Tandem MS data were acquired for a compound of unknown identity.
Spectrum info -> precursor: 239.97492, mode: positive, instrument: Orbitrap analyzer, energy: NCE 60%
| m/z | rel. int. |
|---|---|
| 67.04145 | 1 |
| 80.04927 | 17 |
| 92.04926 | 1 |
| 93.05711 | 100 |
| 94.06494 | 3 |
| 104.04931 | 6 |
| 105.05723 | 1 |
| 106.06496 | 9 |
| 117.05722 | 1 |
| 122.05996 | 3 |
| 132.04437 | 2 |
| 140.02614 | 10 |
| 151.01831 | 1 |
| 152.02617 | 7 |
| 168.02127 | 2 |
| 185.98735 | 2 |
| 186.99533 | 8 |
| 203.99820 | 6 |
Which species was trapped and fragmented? [M+H]+
Which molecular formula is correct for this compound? C8H8Cl3NO
Record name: PETCM
Structure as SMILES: OC(Cc1ccncc1)C(Cl)(Cl)Cl
